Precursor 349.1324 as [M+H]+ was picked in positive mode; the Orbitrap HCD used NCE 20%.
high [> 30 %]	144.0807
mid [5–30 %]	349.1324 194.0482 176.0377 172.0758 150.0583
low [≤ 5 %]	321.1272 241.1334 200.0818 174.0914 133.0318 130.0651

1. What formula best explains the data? C16H20N4O3S
2. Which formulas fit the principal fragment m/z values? 176.0377 C6H10NO3S+, 150.0583 C5H12NO2S+
3. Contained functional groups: amide; sulfone; benzene ring; pyrrolidine
4. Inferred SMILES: Cc1c(CC(=O)N2CCC(S(C)(=O)=O)C2)nnn1-c1ccccc1
